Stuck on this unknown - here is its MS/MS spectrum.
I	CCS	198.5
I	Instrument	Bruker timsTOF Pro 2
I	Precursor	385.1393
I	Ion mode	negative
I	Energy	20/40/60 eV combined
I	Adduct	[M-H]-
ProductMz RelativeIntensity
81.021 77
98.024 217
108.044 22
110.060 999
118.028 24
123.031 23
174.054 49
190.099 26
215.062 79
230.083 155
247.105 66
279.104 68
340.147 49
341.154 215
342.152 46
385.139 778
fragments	341.154 C19H21N2O4-; 110.060 C6H8NO-; 98.024 C4H4NO2-
neutral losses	CO2 (carbon dioxide) to 341.154
formula	C20H22N2O6
rdbe	11
groups	carboxylic acid, amide, lactam, methoxy, benzene ring, furan
smiles	COc1ccc(CN2CC(C(=O)NCc3cc(C(=O)O)c(C)o3)CC2=O)cc1
